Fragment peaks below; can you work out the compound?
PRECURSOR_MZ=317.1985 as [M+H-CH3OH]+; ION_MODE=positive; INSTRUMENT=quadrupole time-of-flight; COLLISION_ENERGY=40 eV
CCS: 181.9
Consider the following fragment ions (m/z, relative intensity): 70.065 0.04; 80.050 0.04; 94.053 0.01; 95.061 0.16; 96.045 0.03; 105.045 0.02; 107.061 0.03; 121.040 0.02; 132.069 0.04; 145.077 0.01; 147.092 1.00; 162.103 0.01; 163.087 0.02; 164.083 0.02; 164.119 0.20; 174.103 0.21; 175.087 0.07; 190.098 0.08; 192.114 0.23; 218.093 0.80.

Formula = C18H28N4O3
Smiles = COC1CC(CO)N(CCC(=O)N2CCN(c3ccccn3)CC2)C1
